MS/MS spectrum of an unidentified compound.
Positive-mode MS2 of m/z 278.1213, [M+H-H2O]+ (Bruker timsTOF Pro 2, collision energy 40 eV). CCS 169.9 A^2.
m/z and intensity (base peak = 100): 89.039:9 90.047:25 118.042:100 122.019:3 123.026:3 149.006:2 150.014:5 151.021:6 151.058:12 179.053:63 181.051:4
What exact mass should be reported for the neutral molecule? 295.1242. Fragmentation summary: 179.053 C10H11OS+; 118.042 C8H6O+; 90.047 C7H6+. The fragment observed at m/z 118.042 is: C8H6O+. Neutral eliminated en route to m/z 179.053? C5H9NO. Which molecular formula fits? C15H21NO3S. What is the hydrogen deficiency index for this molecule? 6. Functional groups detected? carboxylic acid; amide; thioether; benzene ring. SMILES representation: CCSCc1ccc(C(=O)NCC(C)(C)C(=O)O)cc1.
